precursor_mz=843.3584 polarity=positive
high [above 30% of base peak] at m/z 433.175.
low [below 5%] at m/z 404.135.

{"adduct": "[2M+Na]+", "formula": "C23H26N2O5", "fragments": "433.175 C23H26N2NaO5+", "instrument": "Bruker timsTOF Pro 2", "collision_energy": "stepped 20/40/60 eV", "ccs": "285.5"}
